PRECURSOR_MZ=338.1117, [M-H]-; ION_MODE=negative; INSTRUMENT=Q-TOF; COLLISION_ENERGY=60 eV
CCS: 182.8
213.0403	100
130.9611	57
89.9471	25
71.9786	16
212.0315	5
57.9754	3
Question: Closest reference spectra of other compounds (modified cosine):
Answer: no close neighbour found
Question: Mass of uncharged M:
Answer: 339.1188
Question: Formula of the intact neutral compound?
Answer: C14H21N5OS2
Question: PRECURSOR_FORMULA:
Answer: C14H20N5OS2-
Question: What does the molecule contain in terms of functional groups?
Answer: thioether
Question: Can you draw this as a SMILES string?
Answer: S(c1nnc(NC2CCCCC2)s1)C(C)c1nnc(CC)o1
